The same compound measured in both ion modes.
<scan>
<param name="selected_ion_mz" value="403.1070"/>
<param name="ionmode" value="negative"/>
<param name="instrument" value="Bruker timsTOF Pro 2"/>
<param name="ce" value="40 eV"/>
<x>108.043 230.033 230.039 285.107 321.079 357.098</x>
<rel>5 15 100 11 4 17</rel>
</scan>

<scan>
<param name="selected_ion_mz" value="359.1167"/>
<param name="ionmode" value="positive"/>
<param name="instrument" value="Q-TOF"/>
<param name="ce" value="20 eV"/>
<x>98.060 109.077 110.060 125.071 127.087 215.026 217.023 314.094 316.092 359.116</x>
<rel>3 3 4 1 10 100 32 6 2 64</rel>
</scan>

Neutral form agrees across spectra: 358.1088 from 403.1070 as [M+HCOO]-; 358.1094 from 359.1167 as [M+H]+.
{"formula": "C19H19ClN2O3", "fragments": "from the [M+HCOO]- precursor, 357.098 C19H18ClN2O3-, 321.079 C19H14ClN2O-, 230.039 C13H9ClNO-", "smiles": "NC(=O)C1(O)CCN(C(=O)c2cc(-c3ccccc3)ccc2Cl)CC1"}
